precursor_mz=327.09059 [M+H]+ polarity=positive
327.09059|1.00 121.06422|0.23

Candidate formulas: C16H14N4O2S (-1.3 ppm), C10H19ClF4N2OS (-2.9 ppm), C18H15ClN2O2 (+3.4 ppm); 39 CHNOPSFCl formulas within 5 ppm. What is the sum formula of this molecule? C16H14N4O2S. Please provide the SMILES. COc1ccc(Cc2nn3c(-c4ccoc4C)nnc3s2)cc1. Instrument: Orbitrap ID-X. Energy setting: NCE 20%.
